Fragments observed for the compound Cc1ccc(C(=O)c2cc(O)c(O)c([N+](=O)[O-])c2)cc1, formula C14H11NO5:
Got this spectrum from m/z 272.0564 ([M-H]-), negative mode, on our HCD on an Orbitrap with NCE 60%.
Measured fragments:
m/e	Relative intensity	label
41.9981	6
115.0549	20
141.0705	34
153.0577	7
159.0445	12
169.0653	57	C12H9O-
181.0653	100	C13H9O-
182.0604	61
185.0601	8	C12H9O2-
197.0603	22	C13H9O2-
210.0553	6	C13H8NO2-
224.0474	18	C14H8O3-
225.0552	18	C14H9O3-
241.0498	9	C14H9O4-
